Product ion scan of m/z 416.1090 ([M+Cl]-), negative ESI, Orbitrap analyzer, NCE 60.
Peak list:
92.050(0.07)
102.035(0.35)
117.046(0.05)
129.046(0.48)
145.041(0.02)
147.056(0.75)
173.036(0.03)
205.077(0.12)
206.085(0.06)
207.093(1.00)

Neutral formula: C20H17F2N5O. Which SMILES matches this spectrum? Cn1ncc(NC(=O)C(c2ccccc2)n2cnc3ccccc32)c1C(F)F.
